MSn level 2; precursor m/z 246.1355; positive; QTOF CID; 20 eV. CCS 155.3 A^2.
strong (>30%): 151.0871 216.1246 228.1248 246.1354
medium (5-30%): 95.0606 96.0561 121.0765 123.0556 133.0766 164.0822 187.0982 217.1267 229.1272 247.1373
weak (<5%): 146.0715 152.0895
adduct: [M+H]+
neutral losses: H2O (water) to 228.1248; CH2O (formaldehyde) to 216.1246
formula: C12H15N5O
smiles: Cn1cc(C2OCCC2Nc2cnccn2)cn1
